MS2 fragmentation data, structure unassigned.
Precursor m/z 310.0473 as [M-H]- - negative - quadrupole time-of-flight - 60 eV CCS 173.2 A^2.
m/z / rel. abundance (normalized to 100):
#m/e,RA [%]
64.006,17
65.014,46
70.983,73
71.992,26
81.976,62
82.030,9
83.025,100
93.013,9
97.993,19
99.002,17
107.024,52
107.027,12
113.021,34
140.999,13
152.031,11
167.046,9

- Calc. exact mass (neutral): 311.0540
- Interpret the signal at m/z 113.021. C6H3F2-
- Chemical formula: C13H11F2N3O2S
- Count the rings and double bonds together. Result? 9
- What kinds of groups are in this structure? amide, benzene ring, thiazole, aryl fluoride
- Please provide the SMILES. CC(=O)Nc1nc(C(=O)NCc2cc(F)cc(F)c2)cs1
- Known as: N-[(3,5-difluorophenyl)methyl]-2-acetamido-1,3-thiazole-4-carboxamide
